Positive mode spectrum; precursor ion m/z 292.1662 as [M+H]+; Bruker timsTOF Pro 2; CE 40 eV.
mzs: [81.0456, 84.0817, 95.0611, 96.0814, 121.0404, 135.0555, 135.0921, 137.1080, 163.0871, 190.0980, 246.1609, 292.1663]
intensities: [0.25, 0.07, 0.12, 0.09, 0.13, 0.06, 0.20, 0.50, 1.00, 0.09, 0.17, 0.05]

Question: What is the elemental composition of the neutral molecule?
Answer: C15H21N3O3
Question: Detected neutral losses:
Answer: CH2O2 (formic acid (or H2O + CO)) to 246.1609
Question: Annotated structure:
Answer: CC1CCn2ncc(C(=O)NC(CC3CC3)C(=O)O)c2C1
Question: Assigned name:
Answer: 3-cyclopropyl-2-({5-methyl-4H,5H,6H,7H-pyrazolo[1,5-a]pyridin-3-yl}formamido)propanoic acid
